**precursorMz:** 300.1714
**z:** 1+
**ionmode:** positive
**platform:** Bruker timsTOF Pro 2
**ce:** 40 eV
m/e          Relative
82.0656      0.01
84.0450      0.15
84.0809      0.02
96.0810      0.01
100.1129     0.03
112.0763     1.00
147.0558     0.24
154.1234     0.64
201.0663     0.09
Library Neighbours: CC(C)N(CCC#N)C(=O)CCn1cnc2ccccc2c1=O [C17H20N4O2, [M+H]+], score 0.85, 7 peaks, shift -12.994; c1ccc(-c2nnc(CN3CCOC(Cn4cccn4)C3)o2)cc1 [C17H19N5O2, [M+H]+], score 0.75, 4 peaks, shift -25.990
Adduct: [M+H]+
Candidate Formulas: C17H21N3O2 (+2.5 ppm), C12H22ClN7 (+5.4 ppm), C12H21F4N3O (+6.8 ppm), C10H26FN5S2 (+9.2 ppm); 22 CHNOPSFCl formulas within 10 ppm
Formula: C17H21N3O2
Smiles: C(C)(C)N(C(=O)CCn1cnc2ccccc2c1=O)C1CC1
